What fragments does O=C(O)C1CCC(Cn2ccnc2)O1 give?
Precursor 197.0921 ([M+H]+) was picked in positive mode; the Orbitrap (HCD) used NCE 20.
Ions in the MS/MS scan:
[197.0920,1000] [179.0815,28] [133.0757,24] [101.0594,40] [83.0488,27] [69.0444,123]
